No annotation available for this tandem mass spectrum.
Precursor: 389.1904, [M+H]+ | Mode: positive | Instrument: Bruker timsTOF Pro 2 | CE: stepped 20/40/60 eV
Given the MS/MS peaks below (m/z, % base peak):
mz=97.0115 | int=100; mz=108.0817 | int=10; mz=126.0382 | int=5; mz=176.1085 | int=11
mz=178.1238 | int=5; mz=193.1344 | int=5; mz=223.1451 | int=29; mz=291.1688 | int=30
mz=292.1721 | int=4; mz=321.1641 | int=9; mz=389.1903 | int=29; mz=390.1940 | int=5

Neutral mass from [M+H]+: 389.1904 - 1.0073 = 388.1831 Da.
Q: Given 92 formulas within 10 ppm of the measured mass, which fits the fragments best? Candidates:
C16H23F3N6O2 -0.9 ppm, 93%
C11H24ClF3N10 +1.3 ppm, 93%
C17H27F2N4O2P -2.2 ppm, 97%
C21H28N2O3S +2.7 ppm, 97%
Result: C21H28N2O3S (+2.7 ppm, RDBE 9). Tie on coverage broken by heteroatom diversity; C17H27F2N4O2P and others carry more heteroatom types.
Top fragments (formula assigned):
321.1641 C17H25N2O2S+, loss of C4H4O
223.1451 C12H19N2O2+, loss of C9H10OS
178.1238 C11H16NO+, loss of C10H13NO2S
176.1085 C11H14NO+, loss of C10H15NO2S
126.0382 C6H8NS+, loss of C15H21NO3
108.0817 C7H10N+, loss of C14H19NO3S
97.0115 C5H5S+, loss of C16H24N2O3
Cleavage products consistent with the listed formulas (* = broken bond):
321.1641 *N1CCC2(CC1)CC2N(Cc1ccsc1)C(=O)C1CCCO1
223.1451 *N1CCC2(CC1)CC2N(*)C(=O)C1CCCO1
178.1238 *C1CC12CCN(C(=O)C1CC1)CC2
176.1085 *C1CC12CCN(C(=O)C1CC1)CC2
Annotation: O=C(C1CC1)N1CCC2(CC1)CC2N(Cc1ccsc1)C(=O)C1CCCO1, C21H28N2O3S
